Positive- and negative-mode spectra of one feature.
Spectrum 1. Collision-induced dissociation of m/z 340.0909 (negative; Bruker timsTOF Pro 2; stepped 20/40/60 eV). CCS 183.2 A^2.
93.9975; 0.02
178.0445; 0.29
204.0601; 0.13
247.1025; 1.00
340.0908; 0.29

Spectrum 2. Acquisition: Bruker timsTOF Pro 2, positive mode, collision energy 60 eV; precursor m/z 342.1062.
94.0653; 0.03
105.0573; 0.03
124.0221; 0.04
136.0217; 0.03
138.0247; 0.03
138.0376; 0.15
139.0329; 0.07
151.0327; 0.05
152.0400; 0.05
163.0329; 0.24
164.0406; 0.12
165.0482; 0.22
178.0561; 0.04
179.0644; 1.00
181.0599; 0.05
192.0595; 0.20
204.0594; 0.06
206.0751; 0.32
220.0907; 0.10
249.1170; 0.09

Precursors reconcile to 341.0982 from 340.0909 as [M-H]-; 341.0989 from 342.1062 as [M+H]+.
{"formula": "C13H19N5O2S2", "fragments": "from the [M-H]- precursor, 247.1025 C12H15N4S-; 204.0601 C10H10N3S-; 178.0445 C8H8N3S-", "smiles": "CNS(=O)(=O)N1CCN(c2nc(C)nc3scc(C)c23)CC1", "name": "4-{2,5-dimethylthieno[2,3-d]pyrimidin-4-yl}-N-methylpiperazine-1-sulfonamide"}
